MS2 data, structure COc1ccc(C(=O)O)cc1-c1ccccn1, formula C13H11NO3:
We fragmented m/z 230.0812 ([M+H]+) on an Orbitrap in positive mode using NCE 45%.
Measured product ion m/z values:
143.073 (5)[C10H9N+] 169.052 (3)[C11H7NO+] 170.060 (5)[C11H8NO+] 171.068 (14)[C11H9NO+] 187.062 (7)[C11H9NO2+] 198.055 (8)[C12H8NO2+] 212.070 (2)[C13H10NO2+] 214.050 (68)[C12H8NO3+] 215.057 (100)[C12H9NO3+] 230.081 (11)[C13H12NO3+]
